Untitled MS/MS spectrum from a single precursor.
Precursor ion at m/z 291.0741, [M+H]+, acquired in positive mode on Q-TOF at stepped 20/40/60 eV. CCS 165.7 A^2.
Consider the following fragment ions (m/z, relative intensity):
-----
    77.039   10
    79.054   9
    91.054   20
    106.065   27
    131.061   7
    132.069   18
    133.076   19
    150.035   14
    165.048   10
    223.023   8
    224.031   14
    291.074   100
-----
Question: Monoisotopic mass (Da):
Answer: 290.0660
Question: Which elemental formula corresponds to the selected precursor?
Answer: C13H15N4S2+
Question: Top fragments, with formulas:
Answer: 224.031 C9H10N3S2+, 106.065 C7H8N+, 91.054 C7H7+, 79.054 C6H7+, 77.039 C6H5+
Question: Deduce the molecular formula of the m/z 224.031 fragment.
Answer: C9H10N3S2+
Question: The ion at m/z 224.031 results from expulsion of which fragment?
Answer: C4H5N
Question: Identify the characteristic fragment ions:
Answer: 77.039 = phenyl
Question: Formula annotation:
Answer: C13H14N4S2
Question: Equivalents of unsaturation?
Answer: 9
Question: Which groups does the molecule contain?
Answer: aniline nitrogen, nitrile, thioether, benzene ring
Question: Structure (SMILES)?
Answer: Cc1ccc(Nc2nnc(SCCCC#N)s2)cc1
